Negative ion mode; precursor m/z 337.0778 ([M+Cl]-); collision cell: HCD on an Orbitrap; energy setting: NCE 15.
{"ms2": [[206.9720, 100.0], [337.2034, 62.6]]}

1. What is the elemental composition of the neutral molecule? C16H18N2O2S
